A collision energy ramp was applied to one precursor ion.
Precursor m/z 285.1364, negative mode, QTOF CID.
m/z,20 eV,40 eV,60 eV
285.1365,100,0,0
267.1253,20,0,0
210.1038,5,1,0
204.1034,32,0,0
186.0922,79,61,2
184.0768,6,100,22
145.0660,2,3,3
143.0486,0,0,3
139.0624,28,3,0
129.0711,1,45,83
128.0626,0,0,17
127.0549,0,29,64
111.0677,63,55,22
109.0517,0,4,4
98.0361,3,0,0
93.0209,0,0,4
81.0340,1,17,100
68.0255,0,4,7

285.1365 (C15H17N4O2-) dominates at low energy and 81.0340 (C5H5O-) at high energy.
Adduct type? [M-H]-. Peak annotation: 267.1253 C15H15N4O-, 204.1034 C12H14NO2-, 186.0922 C12H12NO-, 184.0768 C12H10NO-, 139.0624 C5H7N4O-, 129.0711 C10H9-, 128.0626 C10H8-, 127.0549 C10H7-. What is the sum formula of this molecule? C15H18N4O2. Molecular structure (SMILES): CN(Cc1nnc[nH]1)C(=O)C1(O)CCc2ccccc2C1.
